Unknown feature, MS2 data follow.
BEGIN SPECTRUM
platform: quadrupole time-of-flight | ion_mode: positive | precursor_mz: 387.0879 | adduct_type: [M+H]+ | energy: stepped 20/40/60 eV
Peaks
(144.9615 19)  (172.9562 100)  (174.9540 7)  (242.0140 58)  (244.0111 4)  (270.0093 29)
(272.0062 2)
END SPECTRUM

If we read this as [M+H]+, the neutral should be 387.0879 - 1.0073 = 386.0806 Da.
For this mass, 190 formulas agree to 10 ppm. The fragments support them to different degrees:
C11H17F2N4O7P +0.9 ppm, 99%
C12H21F2N4O2PS2 -1.4 ppm, 99%
C17H20Cl2N2O4 +1.6 ppm, 99%
Result: C17H20Cl2N2O4 (+1.6 ppm, RDBE 8). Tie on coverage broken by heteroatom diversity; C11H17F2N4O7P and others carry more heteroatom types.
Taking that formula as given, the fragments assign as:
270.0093 C12H10Cl2NO2+, loss of C5H11NO2
242.0140 C11H10Cl2NO+, loss of C6H11NO3
172.9562 C7H3Cl2O+, loss of C10H18N2O3
144.9615 C6H3Cl2+, loss of C11H18N2O4
The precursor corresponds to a C17H20Cl2N2O4 species with structure CC(CCC(=O)O)NC(=O)C1CCCN1C(=O)c1cc(Cl)cc(Cl)c1.
